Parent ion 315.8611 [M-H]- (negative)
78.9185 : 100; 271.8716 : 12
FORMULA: C9H5Br2NO2
FRAGMENTS: 271.8716 C8H4Br2N-; 78.9185 Br-
NEUTRAL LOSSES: CO2 (carbon dioxide) to 271.8716
DIAGNOSTIC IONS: 78.9185 = bromide
CLASS: Indoles and derivatives
SMILES: O=C(O)c1c[nH]c2cc(Br)c(Br)cc12
INSTRUMENT: Orbitrap ID-X
COLLISION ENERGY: NCE 60
